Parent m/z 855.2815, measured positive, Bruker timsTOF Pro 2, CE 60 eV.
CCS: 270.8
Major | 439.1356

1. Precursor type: [2M+Na]+
2. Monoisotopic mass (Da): 416.1460
3. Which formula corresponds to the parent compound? C21H19F3N4O2
